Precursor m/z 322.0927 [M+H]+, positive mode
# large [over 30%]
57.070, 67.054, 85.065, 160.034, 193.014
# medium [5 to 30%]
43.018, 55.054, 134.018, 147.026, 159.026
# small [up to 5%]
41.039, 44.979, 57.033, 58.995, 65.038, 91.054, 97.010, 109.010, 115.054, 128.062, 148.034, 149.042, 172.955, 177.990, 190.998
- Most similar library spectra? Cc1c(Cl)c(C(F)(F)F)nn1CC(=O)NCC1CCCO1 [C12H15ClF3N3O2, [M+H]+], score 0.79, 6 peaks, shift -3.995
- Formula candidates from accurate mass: C16H19NO2S2 (-0.9 ppm), C10H18F3NO5S (-1.1 ppm), C14H13F2N5S (-1.7 ppm), C9H17ClN7O2P (-4.9 ppm); 31 CHNOPSFCl formulas within 5 ppm
- Give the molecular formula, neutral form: C16H19NO2S2
- What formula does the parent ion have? C16H20NO2S2+
- Which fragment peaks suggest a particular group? 57.070 = butyl cation
- Candidate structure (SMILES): O=C(NCCc1ccc(-c2ccsc2)s1)C1CCOCC1
- MS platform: Orbitrap ID-X
- Energy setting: NCE 60
